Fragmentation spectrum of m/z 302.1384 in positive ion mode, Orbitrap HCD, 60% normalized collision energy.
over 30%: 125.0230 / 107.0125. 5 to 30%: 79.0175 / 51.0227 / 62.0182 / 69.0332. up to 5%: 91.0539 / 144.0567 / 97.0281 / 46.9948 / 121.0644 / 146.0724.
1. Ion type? [M+H]+
2. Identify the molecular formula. C17H19NO4
3. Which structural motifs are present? carboxylic acid, methoxy, tertiary amine, benzene ring, pyrrolidine, furan
4. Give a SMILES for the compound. COc1cccc(C2CCCN2Cc2cc(C(=O)O)co2)c1
